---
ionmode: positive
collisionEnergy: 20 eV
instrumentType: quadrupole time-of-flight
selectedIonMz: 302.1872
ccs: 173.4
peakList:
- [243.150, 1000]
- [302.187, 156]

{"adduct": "[M+H]+", "candidate_formulas": "C17H23N3O2 (+3.0 ppm), C11H25F2N3O4 (-4.6 ppm), C14H24F5N (-9.9 ppm); 16 CHNOPSFCl formulas within 10 ppm", "formula": "C17H23N3O2", "fragments": "243.150 C15H19N2O+", "name": "2-{1-[3-(3-cyanophenoxy)propyl]piperidin-2-yl}acetamide", "smiles": "N#Cc1cccc(OCCCN2CCCCC2CC(N)=O)c1"}
